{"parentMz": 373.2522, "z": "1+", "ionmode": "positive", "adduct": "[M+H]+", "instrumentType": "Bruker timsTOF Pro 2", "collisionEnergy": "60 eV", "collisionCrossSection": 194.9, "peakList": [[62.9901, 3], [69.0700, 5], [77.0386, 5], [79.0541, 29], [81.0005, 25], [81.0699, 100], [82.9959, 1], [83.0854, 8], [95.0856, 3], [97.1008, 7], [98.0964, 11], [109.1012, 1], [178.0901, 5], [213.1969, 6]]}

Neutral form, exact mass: 372.2447. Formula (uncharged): C19H36N2O3S. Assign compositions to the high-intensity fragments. 213.1969 C12H25N2O+, 178.0901 C7H16NO2S+, 98.0964 C6H12N+, 97.1008 C7H13+, 83.0854 C6H11+, 81.0699 C6H9+, 81.0005 CH5O2S+, 79.0541 C6H7+. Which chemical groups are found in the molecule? sulfone, urea. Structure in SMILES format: CC1CC(CCNC(=O)NC2CCCC(S(C)(=O)=O)C2)CC(C)(C)C1.
